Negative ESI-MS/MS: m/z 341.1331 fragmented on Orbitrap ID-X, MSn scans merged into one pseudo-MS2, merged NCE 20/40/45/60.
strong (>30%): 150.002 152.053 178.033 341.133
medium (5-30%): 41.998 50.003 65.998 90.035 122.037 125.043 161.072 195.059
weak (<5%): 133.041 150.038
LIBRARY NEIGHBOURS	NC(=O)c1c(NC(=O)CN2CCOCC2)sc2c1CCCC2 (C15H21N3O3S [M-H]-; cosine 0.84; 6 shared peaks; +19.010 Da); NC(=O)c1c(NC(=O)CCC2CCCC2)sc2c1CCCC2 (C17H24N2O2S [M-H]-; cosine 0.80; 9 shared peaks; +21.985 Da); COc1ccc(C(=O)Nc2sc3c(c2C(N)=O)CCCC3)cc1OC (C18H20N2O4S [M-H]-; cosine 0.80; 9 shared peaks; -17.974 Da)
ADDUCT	[M-H]-
NEUTRAL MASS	342.1402
CANDIDATE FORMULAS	C19H22N2O2S (+0.5 ppm), C13H28Cl2N4S (-2.3 ppm), C10H23ClN6O5 (-4.3 ppm), C17H27O3PS (-4.3 ppm), C12H25ClFN4O2P (+4.7 ppm); 32 CHNOPSFCl formulas within 5 ppm
FORMULA	C19H22N2O2S
PRECURSOR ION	C19H21N2O2S-
FRAGMENTS	178.033 C9H8NOS-; 152.053 C8H10NS-; 150.002 C7H4NOS-
SMILES	s1c2c(c(C(N)=O)c1NC(=O)C(CC)c1ccccc1)CCCC2
